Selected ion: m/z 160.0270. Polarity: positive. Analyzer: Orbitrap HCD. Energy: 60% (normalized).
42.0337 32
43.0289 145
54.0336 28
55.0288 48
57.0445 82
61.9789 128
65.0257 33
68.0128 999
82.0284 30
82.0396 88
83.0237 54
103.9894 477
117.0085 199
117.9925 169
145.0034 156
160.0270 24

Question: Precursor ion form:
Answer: [M+H]+
Question: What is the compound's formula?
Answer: C5H6ClN3O
Question: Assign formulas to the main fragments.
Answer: 145.0034 C4H4ClN3O+, 117.0085 C3H4ClN3+, 82.0396 C3H4N3+
Question: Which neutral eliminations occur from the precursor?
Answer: CH3 (a methyl radical) to 145.0034
Question: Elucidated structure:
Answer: COc1cc(Cl)nnc1N
Question: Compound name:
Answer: 6-Chloro-4-methoxypyridazin-3-amine
